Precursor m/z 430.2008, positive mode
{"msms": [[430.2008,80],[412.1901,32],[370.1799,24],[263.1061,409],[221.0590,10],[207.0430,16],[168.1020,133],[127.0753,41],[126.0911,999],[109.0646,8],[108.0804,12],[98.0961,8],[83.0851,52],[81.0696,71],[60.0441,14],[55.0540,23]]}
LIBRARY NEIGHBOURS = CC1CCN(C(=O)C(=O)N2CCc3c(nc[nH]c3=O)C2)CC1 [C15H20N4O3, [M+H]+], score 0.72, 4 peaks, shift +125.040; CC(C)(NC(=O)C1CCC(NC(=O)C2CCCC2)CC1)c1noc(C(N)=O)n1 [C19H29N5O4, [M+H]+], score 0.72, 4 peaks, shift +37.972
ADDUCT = [M+H]+
FORMULA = C22H28ClN5O2
FRAGMENTS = 263.1061 C13H16ClN4+; 168.1020 C9H14NO2+; 126.0911 C7H12NO+; 83.0851 C6H11+; 81.0696 C6H9+
SMILES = C1CCC(C(=O)Nc2cc(-c3cnn4c3CC(C)(C)C4)c(Cl)cn2)CC1NC(C)=O
INSTRUMENT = Orbitrap ID-X
COLLISION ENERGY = stepped or merged NCE 20/30/60
